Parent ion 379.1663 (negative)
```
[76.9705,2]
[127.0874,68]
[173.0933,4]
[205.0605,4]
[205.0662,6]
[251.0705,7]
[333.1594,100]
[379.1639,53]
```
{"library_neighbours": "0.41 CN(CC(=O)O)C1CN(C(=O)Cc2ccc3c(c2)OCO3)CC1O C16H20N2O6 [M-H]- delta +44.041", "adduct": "[M+HCOO]-", "candidate_formulas": "C13H26N4O4S (+1.9 ppm), C10H24F2N4O6 (+5.1 ppm), C14H27N2O5P (+7.0 ppm), C11H25F3N4O2S (+9.2 ppm); 38 CHNOPSFCl formulas within 10 ppm", "formula": "C13H26N4O4S", "neutral_losses": "CH2O2 (formic acid from the adduct) to 333.1594", "smiles": "C1CN(C(=O)NCCCN(CC)S(C)(=O)=O)CCC1C(N)=O", "instrument": "Bruker timsTOF Pro 2", "collision_energy": "20 eV", "ccs": "182.9"}
